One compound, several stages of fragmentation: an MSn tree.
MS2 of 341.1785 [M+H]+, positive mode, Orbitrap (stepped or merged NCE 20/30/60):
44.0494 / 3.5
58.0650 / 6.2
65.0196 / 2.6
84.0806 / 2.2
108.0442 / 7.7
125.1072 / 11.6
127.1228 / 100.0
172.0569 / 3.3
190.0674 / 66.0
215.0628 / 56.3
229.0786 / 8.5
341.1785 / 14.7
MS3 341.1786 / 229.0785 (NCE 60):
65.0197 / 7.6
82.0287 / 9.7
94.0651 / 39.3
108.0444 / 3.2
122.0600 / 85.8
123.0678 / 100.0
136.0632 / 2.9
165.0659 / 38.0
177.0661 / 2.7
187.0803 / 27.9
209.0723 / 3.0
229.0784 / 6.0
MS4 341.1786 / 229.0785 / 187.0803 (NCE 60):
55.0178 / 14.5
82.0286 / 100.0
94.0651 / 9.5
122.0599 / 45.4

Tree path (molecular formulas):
C16H23F2N4O2+, minus C6H12N2 gives C10H11F2N2O2+, minus CNO gives C9H11F2NO+
1. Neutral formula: C16H22F2N4O2
2. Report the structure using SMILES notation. CN1CC2CN(C(=O)NCc3cc(OCC(F)F)ccn3)CC2C1
